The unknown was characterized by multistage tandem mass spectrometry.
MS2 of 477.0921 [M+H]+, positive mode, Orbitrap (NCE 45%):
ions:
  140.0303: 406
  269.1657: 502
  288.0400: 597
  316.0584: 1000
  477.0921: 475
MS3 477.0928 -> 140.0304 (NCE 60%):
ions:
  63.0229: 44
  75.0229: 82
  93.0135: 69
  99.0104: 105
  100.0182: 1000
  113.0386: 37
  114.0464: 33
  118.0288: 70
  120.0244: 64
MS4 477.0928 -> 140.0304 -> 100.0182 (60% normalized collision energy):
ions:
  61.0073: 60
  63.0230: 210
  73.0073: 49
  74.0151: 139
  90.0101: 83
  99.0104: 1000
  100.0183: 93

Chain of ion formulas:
C25H16ClF2N4O2+ -(C18H12ClN3O2)-> C7H4F2N+ -(F2H2)-> C7H2N+
1. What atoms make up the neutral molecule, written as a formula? C25H15ClF2N4O2
2. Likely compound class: Organoheterocyclic compounds > Benzazepines
3. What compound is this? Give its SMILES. O=C(O)c1ccc(Nc2ncc3c(n2)-c2ccc(Cl)cc2C(c2c(F)cccc2F)=NC3)cc1
